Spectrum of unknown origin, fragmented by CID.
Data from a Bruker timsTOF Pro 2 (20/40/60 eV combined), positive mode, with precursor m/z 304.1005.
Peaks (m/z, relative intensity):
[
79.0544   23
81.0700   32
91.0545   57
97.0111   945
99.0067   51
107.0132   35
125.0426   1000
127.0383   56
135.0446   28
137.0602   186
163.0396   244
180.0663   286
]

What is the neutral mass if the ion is [M+H]+? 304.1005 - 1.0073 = 303.0932 Da.
formula_candidates=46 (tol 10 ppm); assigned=C16H17NO3S; error=+1.0 ppm; rdbe=9
Fragment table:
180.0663 C9H10NO3+, loss of C7H8S
163.0396 C9H7O3+, loss of C7H11NS
137.0602 C8H9O2+, loss of C8H9NOS
125.0426 C7H9S+, loss of C9H9NO3
107.0132 C6H3O2+, loss of C10H15NOS
97.0111 C5H5S+, loss of C11H13NO3
91.0545 C7H7+, loss of C9H11NO3S
Fragment-to-structure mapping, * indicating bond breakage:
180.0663 *NC(=O)c1ccc2c(c1)OCCO2
163.0396 *C(=O)c1ccc2c(c1)OCCO2
137.0602 *c1ccc2c(c1)OCCO2
125.0426 *C(CC)c1cccs1
What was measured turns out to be s1cccc1C(CC)NC(=O)c1ccc2c(c1)OCCO2, i.e. C16H17NO3S.
